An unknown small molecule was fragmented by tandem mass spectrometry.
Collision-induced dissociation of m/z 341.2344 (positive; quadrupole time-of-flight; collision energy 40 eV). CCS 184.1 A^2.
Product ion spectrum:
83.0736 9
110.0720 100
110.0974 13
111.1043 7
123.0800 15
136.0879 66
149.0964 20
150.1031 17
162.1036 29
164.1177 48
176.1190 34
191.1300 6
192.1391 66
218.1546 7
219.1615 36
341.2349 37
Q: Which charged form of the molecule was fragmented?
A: [M+H]+
Q: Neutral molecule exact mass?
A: 340.2263
Q: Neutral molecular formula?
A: C20H28N4O
Q: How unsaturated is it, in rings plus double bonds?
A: 9
Q: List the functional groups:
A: tertiary amine, benzene ring, piperidine
Q: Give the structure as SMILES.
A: Cc1cccc(C)c1OCCN1CCCC(c2nnc3n2CCC3)C1
